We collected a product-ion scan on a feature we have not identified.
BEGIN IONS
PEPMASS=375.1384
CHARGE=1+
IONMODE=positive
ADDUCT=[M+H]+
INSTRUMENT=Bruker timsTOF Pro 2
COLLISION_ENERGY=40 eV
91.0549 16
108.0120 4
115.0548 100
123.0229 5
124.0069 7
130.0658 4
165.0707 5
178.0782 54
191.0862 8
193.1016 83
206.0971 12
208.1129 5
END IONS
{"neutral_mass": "374.1300", "precursor_ion": "C19H23N2O4S+", "fragments": "193.1016 C15H13+, 178.0782 C14H10+, 115.0548 C9H7+", "diagnostic_ions": "91.0549 = benzyl/tropylium", "formula": "C19H22N2O4S", "rdbe": "10", "groups": "carboxylic acid; sulfonamide; benzene ring", "smiles": "CN(CCC(=O)O)S(=O)(=O)N1Cc2ccccc2CC1c1ccccc1"}
